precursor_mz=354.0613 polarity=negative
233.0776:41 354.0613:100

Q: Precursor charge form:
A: [M-H]-
Q: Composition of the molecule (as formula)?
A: C16H15F2NO4S
Q: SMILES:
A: CC(C(=O)NS(C)(=O)=O)c1ccc(-c2ccc(O)c(F)c2)c(F)c1
Q: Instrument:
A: Orbitrap ID-X
Q: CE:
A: NCE 20%
